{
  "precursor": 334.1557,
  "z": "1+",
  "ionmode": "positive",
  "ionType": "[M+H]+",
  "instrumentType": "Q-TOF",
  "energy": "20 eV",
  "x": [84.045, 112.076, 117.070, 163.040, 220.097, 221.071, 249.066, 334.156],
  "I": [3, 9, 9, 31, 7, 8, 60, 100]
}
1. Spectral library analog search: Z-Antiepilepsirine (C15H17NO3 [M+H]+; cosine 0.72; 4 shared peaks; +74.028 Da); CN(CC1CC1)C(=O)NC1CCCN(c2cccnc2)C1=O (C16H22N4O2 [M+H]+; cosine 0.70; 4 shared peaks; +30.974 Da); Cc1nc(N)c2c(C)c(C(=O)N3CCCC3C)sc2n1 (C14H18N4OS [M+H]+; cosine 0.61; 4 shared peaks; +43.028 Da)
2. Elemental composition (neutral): C20H19N3O2
3. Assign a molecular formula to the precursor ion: C20H20N3O2+
4. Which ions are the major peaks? 249.066 C15H9N2O2+; 221.071 C14H9N2O+; 112.076 C6H10NO+; 84.045 C4H6NO+
5. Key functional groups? amide; benzene ring
6. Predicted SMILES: CCN(C(=O)c1nn(-c2ccccc2)c(=O)c2ccccc12)C1CC1
